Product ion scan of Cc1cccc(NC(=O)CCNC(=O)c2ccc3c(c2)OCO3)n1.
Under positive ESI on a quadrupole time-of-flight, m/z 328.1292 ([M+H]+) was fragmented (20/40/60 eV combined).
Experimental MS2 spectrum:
149.0238:100[C8H5O3+] 163.0872:43[C9H11N2O+] 109.0763:41[C6H9N2+] 328.1304:23[C17H18N3O4+] 121.0288:23[C7H5O2+] 220.0613:21[C11H10NO4+] 92.0499:17[C6H6N+] 145.0766:12[C9H9N2+] 65.0389:4[C5H5+] 178.0500:2[C9H8NO3+] 121.0763:2[C7H9N2+]
CCS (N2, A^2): 179.3
